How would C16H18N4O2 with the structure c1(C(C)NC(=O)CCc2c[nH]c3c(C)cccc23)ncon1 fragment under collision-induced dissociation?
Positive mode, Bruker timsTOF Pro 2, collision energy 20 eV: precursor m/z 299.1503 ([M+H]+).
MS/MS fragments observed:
Product m/z  Relative (%)
114.067  14
144.082  100
186.092  24
299.150  7
Ion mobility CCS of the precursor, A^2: 164.2
